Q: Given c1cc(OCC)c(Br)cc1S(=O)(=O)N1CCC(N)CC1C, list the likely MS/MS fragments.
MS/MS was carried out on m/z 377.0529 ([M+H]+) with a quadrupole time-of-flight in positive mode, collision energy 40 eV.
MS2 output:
[262.938,100] = C8H8BrO3S+|[198.976,90] = C8H8BrO+|[186.940,50]|[226.982,37]|[214.971,23]|[120.058,17] = C8H8O+|[234.907,17] = C6H4BrO3S+|[92.062,16] = C7H8+|[91.055,13] = C7H7+|[170.945,9] = C6H4BrO+|[142.950,8] = C5H4Br+
